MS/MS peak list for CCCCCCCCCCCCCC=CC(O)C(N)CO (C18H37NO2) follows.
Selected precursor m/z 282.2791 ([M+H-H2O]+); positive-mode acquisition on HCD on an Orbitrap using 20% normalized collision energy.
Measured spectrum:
tall (30-100%) | 282.2794
medium (5-30%) | 264.2684 252.2684
short (0-5%) | 95.0850 83.0851 81.0694 57.0695 56.0491
